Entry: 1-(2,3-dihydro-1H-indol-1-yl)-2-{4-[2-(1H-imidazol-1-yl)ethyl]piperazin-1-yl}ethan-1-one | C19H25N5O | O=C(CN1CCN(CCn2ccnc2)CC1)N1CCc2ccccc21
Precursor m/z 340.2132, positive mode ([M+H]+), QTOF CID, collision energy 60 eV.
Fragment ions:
**big peaks** 82.066, 97.077, 112.100, 125.108
**mid-size peaks** 68.050, 83.061, 84.082, 96.068, 96.081, 110.084, 111.093, 117.057, 132.081
**small peaks** 70.066, 95.061, 130.066
